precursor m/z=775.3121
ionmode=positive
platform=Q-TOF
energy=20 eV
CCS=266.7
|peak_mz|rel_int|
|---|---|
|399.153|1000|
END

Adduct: [2M+Na]+
Formula: C19H24N2O6
Fragments: 399.153 C19H24N2NaO6+
